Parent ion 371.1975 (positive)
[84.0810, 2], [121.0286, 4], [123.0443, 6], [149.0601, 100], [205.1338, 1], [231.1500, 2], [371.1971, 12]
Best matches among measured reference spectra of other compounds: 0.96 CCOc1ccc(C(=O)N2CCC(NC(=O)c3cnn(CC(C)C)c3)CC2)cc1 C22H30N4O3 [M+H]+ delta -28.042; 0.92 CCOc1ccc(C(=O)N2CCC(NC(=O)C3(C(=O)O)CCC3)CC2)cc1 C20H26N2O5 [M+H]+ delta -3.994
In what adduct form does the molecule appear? [M+H]+
Suggest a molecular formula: C21H26N2O4
Identify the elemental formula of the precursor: C21H27N2O4+
Fragment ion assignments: 149.0601 C9H9O2+; 123.0443 C7H7O2+; 121.0286 C7H5O2+
Suggested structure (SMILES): CCOc1ccc(C(=O)N2CCC(NC(=O)c3cc(C)oc3C)CC2)cc1
Q: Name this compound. N-[1-(4-ethoxybenzoyl)piperidin-4-yl]-2,5-dimethylfuran-3-carboxamide
Instrument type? Bruker timsTOF Pro 2
Collision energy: 20 eV
Collision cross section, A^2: 199.3
